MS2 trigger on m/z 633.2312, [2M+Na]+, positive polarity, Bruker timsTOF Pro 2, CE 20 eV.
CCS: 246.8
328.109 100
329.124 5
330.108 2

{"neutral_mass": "305.1198", "formula": "C15H19N3O2S"}
